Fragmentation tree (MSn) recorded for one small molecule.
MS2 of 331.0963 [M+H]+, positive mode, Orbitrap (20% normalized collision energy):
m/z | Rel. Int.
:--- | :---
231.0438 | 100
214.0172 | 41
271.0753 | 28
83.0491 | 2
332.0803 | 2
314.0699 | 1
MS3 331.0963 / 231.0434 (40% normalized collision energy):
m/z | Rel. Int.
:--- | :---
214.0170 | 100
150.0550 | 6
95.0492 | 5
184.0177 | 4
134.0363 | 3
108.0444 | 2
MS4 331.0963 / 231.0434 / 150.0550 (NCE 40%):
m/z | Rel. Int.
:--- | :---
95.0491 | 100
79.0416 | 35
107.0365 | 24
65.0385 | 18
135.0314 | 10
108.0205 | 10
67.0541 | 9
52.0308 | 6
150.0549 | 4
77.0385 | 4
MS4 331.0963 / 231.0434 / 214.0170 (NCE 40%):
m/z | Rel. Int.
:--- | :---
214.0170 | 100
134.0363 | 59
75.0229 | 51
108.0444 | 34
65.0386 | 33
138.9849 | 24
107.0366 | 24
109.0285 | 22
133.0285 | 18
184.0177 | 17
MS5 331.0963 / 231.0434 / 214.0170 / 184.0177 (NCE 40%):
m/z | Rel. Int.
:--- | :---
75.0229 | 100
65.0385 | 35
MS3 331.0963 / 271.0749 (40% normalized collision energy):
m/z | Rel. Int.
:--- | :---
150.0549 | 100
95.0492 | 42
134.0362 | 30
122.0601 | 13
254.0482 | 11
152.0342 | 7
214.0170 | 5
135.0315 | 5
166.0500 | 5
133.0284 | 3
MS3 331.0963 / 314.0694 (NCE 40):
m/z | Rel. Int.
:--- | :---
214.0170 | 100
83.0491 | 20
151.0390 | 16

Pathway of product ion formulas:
C13H19N2O6S+, minus C5H8O2 gives C8H11N2O4S+, minus H3NO2S gives C8H8NO2+
C13H19N2O6S+, minus C5H8O2 gives C8H11N2O4S+, minus H3N gives C8H8NO4S+, minus NO gives C8H8O3S+
C13H19N2O6S+, minus C2H4O2 gives C11H15N2O4S+
C13H19N2O6S+, minus H3N gives C13H16NO6S+
Formula	C13H18N2O6S
Smiles	COc1ccc(S(=O)(=O)NC(C)(C)CC(=O)O)cc1C(N)=O
Name	3-(3-carbamoyl-4-methoxybenzenesulfonamido)-3-methylbutanoic acid
